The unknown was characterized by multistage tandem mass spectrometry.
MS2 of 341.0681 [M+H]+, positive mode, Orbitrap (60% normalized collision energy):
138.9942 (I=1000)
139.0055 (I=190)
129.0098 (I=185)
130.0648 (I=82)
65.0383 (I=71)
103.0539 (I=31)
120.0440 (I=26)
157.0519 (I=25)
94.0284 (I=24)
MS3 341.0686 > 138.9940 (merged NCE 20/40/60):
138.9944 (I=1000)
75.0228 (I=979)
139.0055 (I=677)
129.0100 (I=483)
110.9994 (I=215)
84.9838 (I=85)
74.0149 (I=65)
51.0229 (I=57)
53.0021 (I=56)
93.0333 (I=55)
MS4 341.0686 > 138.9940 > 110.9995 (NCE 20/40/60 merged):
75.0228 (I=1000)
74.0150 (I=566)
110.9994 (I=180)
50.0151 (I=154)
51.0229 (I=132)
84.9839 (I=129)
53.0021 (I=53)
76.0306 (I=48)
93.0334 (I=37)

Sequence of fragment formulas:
C18H14ClN2O3+ -(C11H10N2O2)-> C7H4ClO+ -(CO)-> C6H4Cl+
Q: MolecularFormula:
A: C18H13ClN2O3
Q: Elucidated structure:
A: O=C(c1cccc(Cl)c1)N1N=C(c2ccco2)CC1c1ccco1
